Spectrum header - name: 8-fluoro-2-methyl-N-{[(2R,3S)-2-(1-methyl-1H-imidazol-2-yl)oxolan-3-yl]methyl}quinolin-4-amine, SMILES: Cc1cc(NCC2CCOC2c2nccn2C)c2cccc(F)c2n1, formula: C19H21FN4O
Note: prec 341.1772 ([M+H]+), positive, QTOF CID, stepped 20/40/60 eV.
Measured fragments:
341.1782	100	C19H22FN4O+
189.0831	99	C11H10FN2+
188.0754	11	C11H9FN2+
169.0771	27
165.1033	10	C9H13N2O+
161.0645	4	C10H8FN+
153.1030	15	C8H13N2O+
135.0924	5
Ion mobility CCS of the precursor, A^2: 178.4
